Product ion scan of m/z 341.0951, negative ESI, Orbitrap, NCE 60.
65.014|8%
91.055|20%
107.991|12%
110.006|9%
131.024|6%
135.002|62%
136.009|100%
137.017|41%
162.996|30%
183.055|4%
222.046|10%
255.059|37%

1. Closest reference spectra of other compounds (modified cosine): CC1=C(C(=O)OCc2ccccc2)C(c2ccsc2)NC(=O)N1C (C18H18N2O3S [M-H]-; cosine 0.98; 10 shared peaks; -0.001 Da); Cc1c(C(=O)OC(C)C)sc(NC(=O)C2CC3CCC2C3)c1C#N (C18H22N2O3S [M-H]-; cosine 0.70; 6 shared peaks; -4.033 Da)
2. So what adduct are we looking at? [M-H]-
3. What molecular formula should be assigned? C18H18N2O3S
4. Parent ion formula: C18H17N2O3S-
5. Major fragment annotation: 137.017 C6H5N2S-, 136.009 C6H4N2S-, 135.002 C6H3N2S-
6. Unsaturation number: 11
7. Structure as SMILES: Cc1c(C(=O)OC(C)C)sc(NC(=O)Cc2ccccc2)c1C#N
8. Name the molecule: isopropyl 4-cyano-3-methyl-5-[(phenylacetyl)amino]-2-thiophenecarboxylate
